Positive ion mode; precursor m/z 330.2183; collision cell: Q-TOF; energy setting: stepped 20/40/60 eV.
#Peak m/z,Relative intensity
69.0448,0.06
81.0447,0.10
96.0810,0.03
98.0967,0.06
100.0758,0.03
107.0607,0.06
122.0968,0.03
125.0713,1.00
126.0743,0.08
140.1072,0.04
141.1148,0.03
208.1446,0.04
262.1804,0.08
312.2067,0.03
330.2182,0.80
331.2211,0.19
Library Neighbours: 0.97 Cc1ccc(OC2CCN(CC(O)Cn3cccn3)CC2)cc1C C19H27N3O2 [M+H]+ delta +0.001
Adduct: [M+H]+
Neutral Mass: 329.2103
Candidate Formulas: C19H27N3O2 (+2.1 ppm), C17H32NO3P (-2.9 ppm), C14H27F4N3O (+6.1 ppm), C17H26F3N3 (+9.5 ppm); 19 CHNOPSFCl formulas within 10 ppm
Formula: C19H27N3O2
Smiles: Cc1ccc(C)c(OC2CCN(CC(O)Cn3cccn3)CC2)c1
